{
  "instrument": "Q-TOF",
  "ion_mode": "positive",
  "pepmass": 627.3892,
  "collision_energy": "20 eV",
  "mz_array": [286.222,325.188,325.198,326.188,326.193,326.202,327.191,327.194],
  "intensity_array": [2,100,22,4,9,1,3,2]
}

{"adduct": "[2M+Na]+", "formula": "C18H26N2O2"}
